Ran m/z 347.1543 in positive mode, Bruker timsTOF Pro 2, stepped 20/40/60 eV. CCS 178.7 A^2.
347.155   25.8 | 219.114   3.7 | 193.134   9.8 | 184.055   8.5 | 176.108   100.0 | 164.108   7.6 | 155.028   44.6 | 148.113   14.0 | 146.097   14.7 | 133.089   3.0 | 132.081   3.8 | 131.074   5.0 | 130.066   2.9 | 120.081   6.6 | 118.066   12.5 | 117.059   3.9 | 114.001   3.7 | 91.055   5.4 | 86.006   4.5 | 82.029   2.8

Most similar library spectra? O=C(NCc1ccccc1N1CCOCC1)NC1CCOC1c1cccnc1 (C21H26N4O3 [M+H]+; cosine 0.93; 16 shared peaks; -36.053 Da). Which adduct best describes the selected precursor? [M+H]+. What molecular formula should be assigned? C17H22N4O2S. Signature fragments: 91.055 = benzyl/tropylium. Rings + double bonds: 9. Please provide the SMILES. CNc1snc(C)c1C(=O)NCc1ccccc1N1CCOCC1. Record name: 3-methyl-5-(methylamino)-N-{[2-(morpholin-4-yl)phenyl]methyl}-1,2-thiazole-4-carboxamide.
